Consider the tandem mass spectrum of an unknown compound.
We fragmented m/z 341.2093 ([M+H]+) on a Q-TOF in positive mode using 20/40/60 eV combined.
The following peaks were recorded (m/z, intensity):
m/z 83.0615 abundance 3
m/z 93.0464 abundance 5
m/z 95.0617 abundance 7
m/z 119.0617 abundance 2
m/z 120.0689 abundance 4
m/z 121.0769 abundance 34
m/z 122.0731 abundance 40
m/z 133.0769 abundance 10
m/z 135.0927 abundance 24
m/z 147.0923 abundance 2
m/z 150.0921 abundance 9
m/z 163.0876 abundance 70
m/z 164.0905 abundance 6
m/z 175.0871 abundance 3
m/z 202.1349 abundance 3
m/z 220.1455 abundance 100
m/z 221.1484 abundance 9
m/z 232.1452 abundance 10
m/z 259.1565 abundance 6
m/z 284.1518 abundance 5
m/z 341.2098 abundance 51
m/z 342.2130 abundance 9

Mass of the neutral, [M+H]+ basis: 341.2093 - 1.0073 = 340.2020 Da
Tolerance 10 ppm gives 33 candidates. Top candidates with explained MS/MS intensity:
C15H25FN6O2 -0.8 ppm, 90%
C16H29N4O2P -2.3 ppm, 90%
C18H24N6O +2.5 ppm, 92%
C15H28N6OS -7.4 ppm, 89%
Most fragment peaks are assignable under C18H24N6O, so it is kept (+2.5 ppm, RDBE 10).
The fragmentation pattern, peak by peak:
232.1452 C13H18N3O+, loss of C5H7N3
220.1455 C12H18N3O+, loss of C6H7N3
163.0876 C9H11N2O+, loss of C9H14N4
135.0927 C8H11N2+, loss of C10H14N4O
133.0769 C8H9N2+, loss of C10H16N4O
122.0731 C6H8N3+, loss of C12H17N3O
121.0769 C7H9N2+, loss of C11H16N4O
Bond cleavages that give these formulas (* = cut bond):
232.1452 *CC1CCC(=O)N(C2CC2)C1c1nccn1C
220.1455 *C1CCC(=O)N(C2CC2)C1c1nccn1C
122.0731 *CNc1ncc(C)cn1
Match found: C18H24N6O / Cc1cnc(NCC2CCC(=O)N(C3CC3)C2c2nccn2C)nc1
